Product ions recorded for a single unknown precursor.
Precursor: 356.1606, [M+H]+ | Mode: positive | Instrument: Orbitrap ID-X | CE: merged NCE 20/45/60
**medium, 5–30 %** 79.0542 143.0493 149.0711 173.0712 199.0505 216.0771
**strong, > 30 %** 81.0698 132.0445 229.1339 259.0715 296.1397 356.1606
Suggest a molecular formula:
C19H21N3O4
Q: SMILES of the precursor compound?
COC(=O)Cc1cc(=O)n(-c2ccc(C(=O)N3C4CCC3CC4)cc2)[nH]1
